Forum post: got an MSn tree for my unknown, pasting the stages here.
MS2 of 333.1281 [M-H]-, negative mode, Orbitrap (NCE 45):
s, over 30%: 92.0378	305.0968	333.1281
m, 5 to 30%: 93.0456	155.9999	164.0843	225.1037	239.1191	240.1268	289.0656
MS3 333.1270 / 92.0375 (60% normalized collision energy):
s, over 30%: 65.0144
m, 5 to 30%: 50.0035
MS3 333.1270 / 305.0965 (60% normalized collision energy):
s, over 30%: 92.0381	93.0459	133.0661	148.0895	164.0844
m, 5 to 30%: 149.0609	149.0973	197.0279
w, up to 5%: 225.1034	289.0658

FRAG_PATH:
C17H21N2O3S-, minus C12H17O3S gives C5H4N2-
C17H21N2O3S-, minus C2H4 gives C15H17N2O3S-
Suggest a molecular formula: C17H22N2O3S
Annotation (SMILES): CCOc1ccc(C(C)(C)C)cc1S(=O)(=O)Nc1ccncc1
